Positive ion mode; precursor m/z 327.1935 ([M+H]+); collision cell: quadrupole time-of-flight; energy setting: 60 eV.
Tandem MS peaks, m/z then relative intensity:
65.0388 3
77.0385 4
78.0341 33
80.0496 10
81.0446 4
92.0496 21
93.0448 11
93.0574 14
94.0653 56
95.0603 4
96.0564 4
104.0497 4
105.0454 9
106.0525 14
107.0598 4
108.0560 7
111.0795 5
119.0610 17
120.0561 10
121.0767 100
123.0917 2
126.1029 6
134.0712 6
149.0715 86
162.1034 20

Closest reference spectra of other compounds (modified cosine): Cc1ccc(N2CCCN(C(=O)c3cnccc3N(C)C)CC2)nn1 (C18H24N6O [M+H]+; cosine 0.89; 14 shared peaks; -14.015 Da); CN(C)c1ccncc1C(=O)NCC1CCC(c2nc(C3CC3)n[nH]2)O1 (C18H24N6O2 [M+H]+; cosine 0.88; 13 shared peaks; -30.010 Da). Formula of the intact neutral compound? C17H22N6O. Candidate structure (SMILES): c1(N(C)C)ccncc1C(=O)NCC1CCCN1c1cccnn1.
